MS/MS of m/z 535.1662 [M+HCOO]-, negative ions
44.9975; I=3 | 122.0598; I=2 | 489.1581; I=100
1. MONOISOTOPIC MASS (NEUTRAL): 490.1675
2. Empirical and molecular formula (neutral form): C26H26N4O4S
3. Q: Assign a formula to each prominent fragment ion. 489.1581 C26H25N4O4S-
4. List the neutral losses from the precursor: CH2O2 (formic acid from the adduct) to 489.1581
5. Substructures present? amide; methoxy; benzene ring; piperidine; thiophene; pyrimidine
6. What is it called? N-(3-METHOXYPHENYL)-1-[3-(3-METHOXYPHENYL)-4-OXO-3H,4H-THIENO[3,2-D]PYRIMIDIN-2-YL]PIPERIDINE-3-CARBOXAMIDE
7. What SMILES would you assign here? COc1cccc(NC(=O)C2CCCN(c3nc4ccsc4c(=O)n3-c3cccc(OC)c3)C2)c1
8. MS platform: Orbitrap ID-X
9. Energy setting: NCE 15%
